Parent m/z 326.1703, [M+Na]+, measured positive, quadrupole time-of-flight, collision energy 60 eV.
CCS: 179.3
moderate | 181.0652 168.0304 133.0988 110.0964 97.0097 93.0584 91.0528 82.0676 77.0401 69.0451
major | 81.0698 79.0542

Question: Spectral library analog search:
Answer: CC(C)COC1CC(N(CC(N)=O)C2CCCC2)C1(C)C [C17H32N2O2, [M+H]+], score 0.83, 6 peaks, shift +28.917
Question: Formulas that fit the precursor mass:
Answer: C14H21N7O (+1.1 ppm), C12H26N5O2P (-4.4 ppm), C13H26ClN5O (-5.0 ppm), C8H23F2N7O3 (-6.5 ppm), C18H25NO3 (-7.8 ppm); 15 CHNOPSFCl formulas within 10 ppm
Question: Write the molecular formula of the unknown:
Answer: C14H21N7O
Question: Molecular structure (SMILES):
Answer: Cc1nc(C2(NCc3nnnn3C3CC3)CCCCC2)no1
